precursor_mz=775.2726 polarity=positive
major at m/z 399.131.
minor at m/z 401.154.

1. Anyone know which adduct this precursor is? [2M+Na]+
2. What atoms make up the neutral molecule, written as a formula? C17H20F4N2O3
3. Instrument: Bruker timsTOF Pro 2
4. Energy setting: 60 eV
5. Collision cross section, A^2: 253.0
